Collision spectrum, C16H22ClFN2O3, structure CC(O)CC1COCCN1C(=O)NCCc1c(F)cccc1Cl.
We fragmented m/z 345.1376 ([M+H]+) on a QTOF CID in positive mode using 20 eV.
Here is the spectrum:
- dominant (>30%): 146.118 [C7H16NO2+]
- intermediate (5-30%): 86.060 [C4H8NO+], 128.108 [C7H14NO+], 327.127 [C16H21ClFN2O2+], 345.138 [C16H23ClFN2O3+]
- minor (<5%): 130.050, 172.098 [C8H14NO3+], 174.049 [C8H10ClFN+]
Ion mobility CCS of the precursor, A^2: 173.4
